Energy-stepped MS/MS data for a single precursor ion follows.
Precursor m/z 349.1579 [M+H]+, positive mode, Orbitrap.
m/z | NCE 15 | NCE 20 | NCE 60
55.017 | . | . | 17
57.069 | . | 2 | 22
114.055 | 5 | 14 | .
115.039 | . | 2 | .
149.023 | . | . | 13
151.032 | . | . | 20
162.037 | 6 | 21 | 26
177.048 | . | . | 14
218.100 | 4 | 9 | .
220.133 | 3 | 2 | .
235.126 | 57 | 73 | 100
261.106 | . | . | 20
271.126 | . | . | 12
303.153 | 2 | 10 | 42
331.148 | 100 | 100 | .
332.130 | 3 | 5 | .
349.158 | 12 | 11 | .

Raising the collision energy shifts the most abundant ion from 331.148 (C18H23N2O2S+) to 235.126 (C13H19N2S+).
From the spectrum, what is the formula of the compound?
C18H24N2O3S
Give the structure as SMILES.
OC(=O)CCCC(=O)Nc1sc2c(c1C#N)CCC(C(C)(C)C)C2
